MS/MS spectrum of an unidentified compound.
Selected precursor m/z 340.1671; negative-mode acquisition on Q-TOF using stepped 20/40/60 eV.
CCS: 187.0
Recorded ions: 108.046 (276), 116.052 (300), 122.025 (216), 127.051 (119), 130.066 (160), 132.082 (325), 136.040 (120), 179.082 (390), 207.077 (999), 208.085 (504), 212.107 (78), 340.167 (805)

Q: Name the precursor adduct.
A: [M-H]-
Q: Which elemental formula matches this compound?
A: C19H23N3O3
Q: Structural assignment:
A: CCNC(=O)CNC(=O)c1ccoc1CN1c2ccccc2CC1C
